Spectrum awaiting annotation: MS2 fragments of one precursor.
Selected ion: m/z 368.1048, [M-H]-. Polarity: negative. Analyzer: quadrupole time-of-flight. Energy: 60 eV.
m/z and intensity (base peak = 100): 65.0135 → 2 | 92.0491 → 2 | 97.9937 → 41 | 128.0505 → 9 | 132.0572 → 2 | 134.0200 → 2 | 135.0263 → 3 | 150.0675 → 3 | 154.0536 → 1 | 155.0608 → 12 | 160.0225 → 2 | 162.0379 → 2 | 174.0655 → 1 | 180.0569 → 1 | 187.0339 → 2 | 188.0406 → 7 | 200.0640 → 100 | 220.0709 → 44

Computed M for [M-H]-: 368.1048 + 1.0073 = 369.1121
Of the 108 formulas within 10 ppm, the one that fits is C17H18F3N3OS (-0.5 ppm, RDBE 9).
Peak-by-peak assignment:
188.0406 C10H8N2S-, loss of C7H9F3NO
97.9937 C3H2N2S-, loss of C14H15F3NO
The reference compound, O=C(Nc1ncc(Cc2ccccc2)s1)N1CCCC(C(F)(F)F)C1, has the formula C17H18F3N3OS.
